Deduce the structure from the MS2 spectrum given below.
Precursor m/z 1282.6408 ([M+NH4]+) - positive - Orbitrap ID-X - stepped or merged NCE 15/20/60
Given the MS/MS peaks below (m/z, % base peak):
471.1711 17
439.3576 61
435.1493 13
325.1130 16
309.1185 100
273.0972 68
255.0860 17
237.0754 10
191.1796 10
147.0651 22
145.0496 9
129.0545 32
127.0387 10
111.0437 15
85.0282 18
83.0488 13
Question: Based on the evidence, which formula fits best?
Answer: C60H96O28
Question: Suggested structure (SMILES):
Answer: CC1OC(OC2C(CO)OC(OCC3OC(OC(=O)C45CCC(C)(C)CC4C4=CCC6C7(C)CCC(OC8OC(C(=O)O)C(O)C(OC9OC(CO)C(O)C(O)C9O)C8O)C(C)(C)C7CCC6(C)C4(C)CC5)C(O)C(O)C3O)C(O)C2O)C(O)C(O)C1O
